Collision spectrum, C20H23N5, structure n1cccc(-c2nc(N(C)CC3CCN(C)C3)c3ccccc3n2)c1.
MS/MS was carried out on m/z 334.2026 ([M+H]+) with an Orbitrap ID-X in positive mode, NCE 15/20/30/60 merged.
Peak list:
208.0869:100[C13H10N3+] 334.2025:58[C20H24N5+] 96.0806:21[C6H10N+] 84.0806:19[C5H10N+] 98.0961:18[C6H12N+] 181.0758:17[C12H9N2+] 55.0541:15[C4H7+] 70.0649:15[C4H8N+]
